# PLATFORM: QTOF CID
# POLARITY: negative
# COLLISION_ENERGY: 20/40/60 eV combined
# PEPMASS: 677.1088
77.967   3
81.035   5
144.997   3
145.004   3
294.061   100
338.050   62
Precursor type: [2M-H]-. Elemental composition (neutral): C15H14FNO5S. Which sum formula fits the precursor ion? C30H27F2N2O10S2-. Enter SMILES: Cc1oc(C(=O)O)cc1S(=O)(=O)N1CCC1c1ccc(F)cc1. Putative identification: 4-{[2-(4-fluorophenyl)azetidin-1-yl]sulfonyl}-5-methylfuran-2-carboxylic acid.
